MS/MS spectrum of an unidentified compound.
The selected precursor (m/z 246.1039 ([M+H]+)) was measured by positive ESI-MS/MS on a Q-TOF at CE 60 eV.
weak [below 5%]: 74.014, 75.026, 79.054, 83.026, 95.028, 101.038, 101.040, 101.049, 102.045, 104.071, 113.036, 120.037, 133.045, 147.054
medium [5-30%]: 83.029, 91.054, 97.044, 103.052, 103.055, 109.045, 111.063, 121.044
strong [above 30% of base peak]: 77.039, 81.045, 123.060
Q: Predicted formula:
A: C13H12FN3O
Q: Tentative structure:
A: O=C(NCc1ccc(F)c(C)c1)c1cnccn1
